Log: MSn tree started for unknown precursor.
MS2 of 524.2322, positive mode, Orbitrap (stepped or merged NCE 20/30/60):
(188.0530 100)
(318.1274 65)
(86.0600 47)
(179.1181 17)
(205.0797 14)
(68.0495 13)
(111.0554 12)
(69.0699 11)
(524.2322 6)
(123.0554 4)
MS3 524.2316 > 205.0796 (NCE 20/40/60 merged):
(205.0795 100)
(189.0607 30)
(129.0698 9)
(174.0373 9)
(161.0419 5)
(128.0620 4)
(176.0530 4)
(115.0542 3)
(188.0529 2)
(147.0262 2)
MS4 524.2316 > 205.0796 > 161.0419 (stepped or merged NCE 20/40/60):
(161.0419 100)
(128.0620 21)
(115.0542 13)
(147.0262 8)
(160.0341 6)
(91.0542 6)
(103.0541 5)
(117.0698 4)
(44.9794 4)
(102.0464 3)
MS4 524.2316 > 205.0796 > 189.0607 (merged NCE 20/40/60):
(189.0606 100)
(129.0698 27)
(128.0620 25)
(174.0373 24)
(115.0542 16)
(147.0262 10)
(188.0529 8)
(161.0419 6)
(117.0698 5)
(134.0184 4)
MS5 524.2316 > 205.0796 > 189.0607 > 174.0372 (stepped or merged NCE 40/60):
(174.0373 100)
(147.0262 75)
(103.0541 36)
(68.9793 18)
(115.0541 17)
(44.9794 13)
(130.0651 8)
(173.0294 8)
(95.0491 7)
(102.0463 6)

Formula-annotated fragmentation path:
C27H34N5O4S+ -(C16H21N3O4)-> C11H13N2S+ -(CH4N2)-> C10H9S+
C27H34N5O4S+ -(C16H21N3O4)-> C11H13N2S+ -(H2N)-> C11H11NS+ -(CH3)-> C10H8NS+
Q: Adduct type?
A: [M+H]+
Q: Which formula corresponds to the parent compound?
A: C27H33N5O4S
Q: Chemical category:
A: Organic acids and derivatives > Carboxylic acids and derivatives > Amino acids, peptides, and analogues
Q: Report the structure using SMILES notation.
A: Cc1ncsc1-c1ccc(CNC(=O)C2CC(O)CN2C(=O)C(NC(=O)C2(C#N)CC2)C(C)(C)C)cc1
